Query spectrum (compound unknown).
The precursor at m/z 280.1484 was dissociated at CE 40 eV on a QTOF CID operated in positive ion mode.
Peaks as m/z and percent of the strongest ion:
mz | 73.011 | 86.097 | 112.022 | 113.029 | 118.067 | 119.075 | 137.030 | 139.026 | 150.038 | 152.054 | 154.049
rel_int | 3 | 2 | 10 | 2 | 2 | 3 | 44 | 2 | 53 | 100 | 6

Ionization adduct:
[M+H]+
Deduce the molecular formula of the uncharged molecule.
C14H21N3OS
List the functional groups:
urea; thiazole
Give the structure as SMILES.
C1CCC1N(C)C(=O)NC(c1ncc(C)s1)C1CC1
